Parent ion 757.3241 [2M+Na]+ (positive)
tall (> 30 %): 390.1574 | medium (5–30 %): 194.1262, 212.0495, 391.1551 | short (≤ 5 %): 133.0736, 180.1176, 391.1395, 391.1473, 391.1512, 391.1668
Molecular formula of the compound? C16H25N5O3S
Degrees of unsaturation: 7
Identify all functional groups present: sulfonamide; imidazole; pyrazole
Structure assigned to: N-[(2R,3S)-2-(1-ethyl-1H-pyrazol-4-yl)oxan-3-yl]-1-(propan-2-yl)-1H-imidazole-4-sulfonamide
Structure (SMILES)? CCn1cc(C2OCCCC2NS(=O)(=O)c2cn(C(C)C)cn2)cn1
Which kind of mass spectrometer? Bruker timsTOF Pro 2
Which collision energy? 60 eV
CCS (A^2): 268.2
